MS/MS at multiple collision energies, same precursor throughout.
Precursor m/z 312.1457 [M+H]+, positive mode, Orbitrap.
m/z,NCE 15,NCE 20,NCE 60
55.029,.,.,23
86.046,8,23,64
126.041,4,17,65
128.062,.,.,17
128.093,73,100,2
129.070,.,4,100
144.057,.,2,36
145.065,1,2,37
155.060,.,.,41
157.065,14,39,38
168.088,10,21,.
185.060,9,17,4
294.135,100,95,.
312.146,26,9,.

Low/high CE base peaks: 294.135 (C16H16N5O+) / 129.070 (C10H9+).
FORMULA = C16H17N5O2
SMILES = CCCn1nnc(NC(=O)COc2ccc3ccccc3c2)n1
